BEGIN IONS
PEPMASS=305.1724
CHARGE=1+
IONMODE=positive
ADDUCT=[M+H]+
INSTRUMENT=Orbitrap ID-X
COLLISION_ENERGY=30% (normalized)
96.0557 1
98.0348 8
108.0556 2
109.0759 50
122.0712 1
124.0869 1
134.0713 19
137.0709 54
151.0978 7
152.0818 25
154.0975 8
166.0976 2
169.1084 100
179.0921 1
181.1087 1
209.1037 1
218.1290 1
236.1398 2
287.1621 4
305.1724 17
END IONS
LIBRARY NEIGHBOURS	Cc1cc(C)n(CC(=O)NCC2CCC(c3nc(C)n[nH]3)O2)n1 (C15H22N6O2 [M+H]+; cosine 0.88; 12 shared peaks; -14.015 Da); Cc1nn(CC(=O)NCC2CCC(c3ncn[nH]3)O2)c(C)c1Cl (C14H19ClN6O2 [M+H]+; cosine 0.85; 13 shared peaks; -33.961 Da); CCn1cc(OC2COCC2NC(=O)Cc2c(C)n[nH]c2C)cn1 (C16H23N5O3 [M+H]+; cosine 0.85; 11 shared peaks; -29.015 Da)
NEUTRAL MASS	304.1648
FORMULA	C14H20N6O2
FRAGMENTS	169.1084 C7H13N4O+; 154.0975 C7H12N3O+; 152.0818 C7H10N3O+; 151.0978 C7H11N4+; 137.0709 C7H9N2O+; 134.0713 C7H8N3+; 109.0759 C6H9N2+; 98.0348 C3H4N3O+
SMILES	Cc1cc(C)n(CC(=O)NCC2CCC(c3ncn[nH]3)O2)n1
